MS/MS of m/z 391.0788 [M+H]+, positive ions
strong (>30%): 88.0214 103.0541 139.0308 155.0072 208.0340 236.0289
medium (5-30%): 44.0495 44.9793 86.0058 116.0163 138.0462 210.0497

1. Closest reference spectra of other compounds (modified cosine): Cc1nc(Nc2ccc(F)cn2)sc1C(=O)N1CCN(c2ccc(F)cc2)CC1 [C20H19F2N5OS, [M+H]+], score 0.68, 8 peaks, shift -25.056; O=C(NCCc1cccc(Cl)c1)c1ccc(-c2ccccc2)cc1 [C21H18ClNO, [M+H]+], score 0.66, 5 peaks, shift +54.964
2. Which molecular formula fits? C18H16ClFN4OS
3. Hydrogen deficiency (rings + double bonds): 12
4. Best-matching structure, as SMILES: Cc1nc(Nc2ccc(F)cn2)sc1C(=O)NCCc1ccc(Cl)cc1
5. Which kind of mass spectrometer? Orbitrap ID-X
6. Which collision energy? NCE 60
